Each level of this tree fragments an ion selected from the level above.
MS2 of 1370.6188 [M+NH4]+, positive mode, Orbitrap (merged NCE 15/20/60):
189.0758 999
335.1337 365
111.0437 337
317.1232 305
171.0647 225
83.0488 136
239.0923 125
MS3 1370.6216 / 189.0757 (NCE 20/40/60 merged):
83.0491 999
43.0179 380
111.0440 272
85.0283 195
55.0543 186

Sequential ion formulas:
C62H100NO32+, minus C54H87NO27 gives C8H13O5+
Q: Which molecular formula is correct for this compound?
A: C62H96O32
Q: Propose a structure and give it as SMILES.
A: CC(=O)OC1C(C)OC(OC(=O)C23CCC4(C)C(=CCC5C6(C)CC(O)C(OC7OC(C(=O)O)C(O)C(O)C7O)C(C)(C(=O)O)C6CCC54C)C2CC(C)(C)CC3O)C(OC2OC(C)C(O)C(OC3OC(CO)C(O)C(O)C3O)C2O)C1OC1OC(CO)C(O)C(O)C1O
